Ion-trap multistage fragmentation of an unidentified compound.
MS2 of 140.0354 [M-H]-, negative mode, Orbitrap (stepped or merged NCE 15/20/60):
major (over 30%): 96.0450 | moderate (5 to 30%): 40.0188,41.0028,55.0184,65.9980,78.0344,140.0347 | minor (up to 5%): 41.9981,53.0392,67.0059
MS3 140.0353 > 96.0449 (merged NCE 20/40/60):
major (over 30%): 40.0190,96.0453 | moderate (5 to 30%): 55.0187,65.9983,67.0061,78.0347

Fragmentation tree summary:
C6H6NO3- -(CO2)-> C5H6NO-
Question: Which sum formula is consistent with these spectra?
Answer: C6H7NO3
Question: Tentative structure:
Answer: CCc1oncc1C(=O)O
